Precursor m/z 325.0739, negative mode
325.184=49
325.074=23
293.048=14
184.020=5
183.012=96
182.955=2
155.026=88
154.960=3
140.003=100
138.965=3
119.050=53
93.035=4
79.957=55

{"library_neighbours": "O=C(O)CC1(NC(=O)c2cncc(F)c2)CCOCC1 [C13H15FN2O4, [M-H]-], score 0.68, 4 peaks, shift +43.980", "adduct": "[M-H]-", "neutral_mass": "326.0822", "formula": "C18H15ClN2O2", "fragments": "293.048 C17H10ClN2O-, 155.026 C8H8ClO-, 140.003 C7H5ClO-, 119.050 C8H7O-, 93.035 C6H5O-", "smiles": "COc1ccc(Cl)cc1CC(=O)Nc1cncc2ccccc12", "instrument": "Orbitrap ID-X, MSn scans merged into one pseudo-MS2", "collision_energy": "merged NCE 20/40/45/60"}
